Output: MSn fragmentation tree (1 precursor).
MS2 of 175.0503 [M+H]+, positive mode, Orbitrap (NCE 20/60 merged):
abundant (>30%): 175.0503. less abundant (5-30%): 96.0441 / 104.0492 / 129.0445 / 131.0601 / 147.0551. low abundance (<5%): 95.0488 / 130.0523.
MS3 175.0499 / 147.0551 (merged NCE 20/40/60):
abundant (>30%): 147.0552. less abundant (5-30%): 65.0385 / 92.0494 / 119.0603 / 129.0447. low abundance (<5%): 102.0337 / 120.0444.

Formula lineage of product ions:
C9H7N2O2+, minus CO gives C8H7N2O+
FORMULA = C9H6N2O2
SMILES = O=C(O)c1cnc2cnccc2c1
NAME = 1,7-NAPHTHYRIDINE-3-CARBOXYLIC ACID
